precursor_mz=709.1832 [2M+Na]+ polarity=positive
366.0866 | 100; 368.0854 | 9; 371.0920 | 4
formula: C15H16F3N3OS
rdbe: 8
instrument: Bruker timsTOF Pro 2
collision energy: 40 eV
ccs: 251.3
